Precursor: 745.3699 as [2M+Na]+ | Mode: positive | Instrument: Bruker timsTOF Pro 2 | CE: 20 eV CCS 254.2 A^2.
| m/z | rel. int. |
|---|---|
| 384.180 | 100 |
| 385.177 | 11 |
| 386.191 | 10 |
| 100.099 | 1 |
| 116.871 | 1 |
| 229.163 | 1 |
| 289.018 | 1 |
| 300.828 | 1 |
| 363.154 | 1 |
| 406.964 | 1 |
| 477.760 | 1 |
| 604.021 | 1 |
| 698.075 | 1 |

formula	C20H27NO5
groups	carboxylic acid; amide; methoxy; benzene ring; morpholine
smiles	COc1cc(C2(C(=O)N3CCOC(CC(=O)O)C3)CCCC2)ccc1C
